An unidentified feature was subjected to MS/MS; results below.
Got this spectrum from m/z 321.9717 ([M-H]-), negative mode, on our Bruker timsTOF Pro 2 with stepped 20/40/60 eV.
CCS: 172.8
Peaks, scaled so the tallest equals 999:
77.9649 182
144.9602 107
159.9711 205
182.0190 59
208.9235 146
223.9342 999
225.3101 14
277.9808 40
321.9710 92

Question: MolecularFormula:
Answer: C11H11Cl2NO4S
Question: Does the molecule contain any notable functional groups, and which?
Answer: carboxylic acid, sulfonamide, benzene ring, aryl chloride
Question: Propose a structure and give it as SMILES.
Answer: O=C(O)C1CC(NS(=O)(=O)c2ccc(Cl)cc2Cl)C1
Question: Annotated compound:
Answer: 3-(2,4-dichlorobenzenesulfonamido)cyclobutane-1-carboxylic acid
